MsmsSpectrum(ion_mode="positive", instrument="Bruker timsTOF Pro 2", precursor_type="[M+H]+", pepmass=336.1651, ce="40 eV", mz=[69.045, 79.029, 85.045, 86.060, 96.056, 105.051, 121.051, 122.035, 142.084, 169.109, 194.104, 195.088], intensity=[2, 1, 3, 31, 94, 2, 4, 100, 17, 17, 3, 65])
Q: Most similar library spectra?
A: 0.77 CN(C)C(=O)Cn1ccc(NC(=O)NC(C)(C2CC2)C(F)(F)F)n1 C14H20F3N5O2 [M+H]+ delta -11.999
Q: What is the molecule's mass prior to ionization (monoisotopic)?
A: 335.1569
Q: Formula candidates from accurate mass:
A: C15H24ClF2N3O (+0.7 ppm), C13H20F3N5O2 (+2.7 ppm), C15H21N5O4 (-4.6 ppm), C8H18F5N9 (-8.1 ppm), C12H26N5O2PS (+10.0 ppm); 33 CHNOPSFCl formulas within 10 ppm
Q: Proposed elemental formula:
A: C13H20F3N5O2
Q: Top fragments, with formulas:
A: 195.088 C8H11N4O2+; 122.035 C5H4N3O+; 96.056 C4H6N3+
Q: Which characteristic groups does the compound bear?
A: amide; urea; pyrazole; trifluoromethyl
Q: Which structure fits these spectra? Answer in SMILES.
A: CCC(C)(NC(=O)Nc1ccn(CC(=O)N(C)C)n1)C(F)(F)F
